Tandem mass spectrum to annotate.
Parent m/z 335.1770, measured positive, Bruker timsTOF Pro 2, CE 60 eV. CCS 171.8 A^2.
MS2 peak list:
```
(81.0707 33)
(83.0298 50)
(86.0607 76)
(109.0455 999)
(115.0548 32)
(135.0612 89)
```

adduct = [M+H]+
formula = C18H23FN2O3
smiles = N1(C(=O)C2(c3cccc(F)c3)CCCCC2)CCOC(C(N)=O)C1
